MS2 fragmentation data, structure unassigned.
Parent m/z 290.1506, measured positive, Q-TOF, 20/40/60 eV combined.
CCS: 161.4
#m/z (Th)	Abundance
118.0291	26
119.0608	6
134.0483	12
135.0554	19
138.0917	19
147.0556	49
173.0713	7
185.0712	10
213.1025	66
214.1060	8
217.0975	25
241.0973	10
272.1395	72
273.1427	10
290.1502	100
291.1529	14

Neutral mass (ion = [M+H]+): 290.1506 - 1.0073 = 289.1433 Da.
How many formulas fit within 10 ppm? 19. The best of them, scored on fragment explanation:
C15H19N3O3 +2.4 ppm, 88%
C11H23F3NO2P +5.1 ppm, 70%
C10H20ClN7O +5.3 ppm, 58%
C9H20N7O2P +5.9 ppm, 72%
C8H16FN9O2 +7.7 ppm, 69%
Fragment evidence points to C15H19N3O3; deviation +2.4 ppm, 8 rings plus double bonds.
Identify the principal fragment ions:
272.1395 C15H18N3O2+, loss of water (H2O)
241.0973 C14H13N2O2+, loss of CH7NO
217.0975 C12H13N2O2+, loss of C3H7NO
213.1025 C13H13N2O+, loss of C2H7NO2
147.0556 C8H7N2O+, loss of C7H13NO2
138.0917 C8H12NO+, loss of C7H8N2O2
135.0554 C7H7N2O+, loss of C8H13NO2
134.0483 C7H6N2O+, loss of C8H14NO2
118.0291 C7H4NO+, loss of C8H16N2O2
Fragment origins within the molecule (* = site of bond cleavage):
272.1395 *C1(CC(=O)NC)CCCN(c2nccc3occc23)C1
241.0973 *C(=O)CC1(*)CCCN(c2nccc3occc23)C1
217.0975 *C1(O)CCCN(c2nccc3occc23)C1
213.1025 *CC1(*)CCCN(c2nccc3occc23)C1
The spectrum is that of 2-(1-{furo[3,2-c]pyridin-4-yl}-3-hydroxypiperidin-3-yl)-N-methylacetamide, C15H19N3O3, SMILES n1ccc2occc2c1N1CCCC(O)(CC(=O)NC)C1.
